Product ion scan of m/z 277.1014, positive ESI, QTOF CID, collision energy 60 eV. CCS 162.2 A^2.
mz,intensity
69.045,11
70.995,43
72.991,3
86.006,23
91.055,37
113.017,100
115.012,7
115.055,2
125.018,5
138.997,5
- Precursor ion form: [M+H]+
- Single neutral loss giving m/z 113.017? C10H12O2
- Are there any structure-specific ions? 91.055 = benzyl/tropylium
- Which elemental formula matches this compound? C14H16N2O2S
- Molecular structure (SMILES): C(c1ccccc1)c1csc(NC(=O)CCOC)n1
- Molecule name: N-(4-benzyl-1,3-thiazol-2-yl)-3-methoxypropanamide
